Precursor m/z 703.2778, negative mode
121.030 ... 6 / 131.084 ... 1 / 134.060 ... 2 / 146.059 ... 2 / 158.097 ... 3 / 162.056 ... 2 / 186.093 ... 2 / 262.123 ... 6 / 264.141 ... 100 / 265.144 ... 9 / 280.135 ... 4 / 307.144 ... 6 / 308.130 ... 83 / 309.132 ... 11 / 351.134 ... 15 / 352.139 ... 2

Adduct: [2M-H]-
Formula: C20H20N2O4
Fragments: 351.134 C20H19N2O4-, 308.130 C19H18NO3-, 264.141 C18H18NO-, 262.123 C18H16NO-, 121.030 C7H5O2-
Name: 4-(4-carbamoyl-4-phenylpiperidine-1-carbonyl)benzoic acid
Smiles: NC(=O)C1(c2ccccc2)CCN(C(=O)c2ccc(C(=O)O)cc2)CC1
Instrument: Bruker timsTOF Pro 2
Collision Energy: 60 eV
Ccs: 231.1
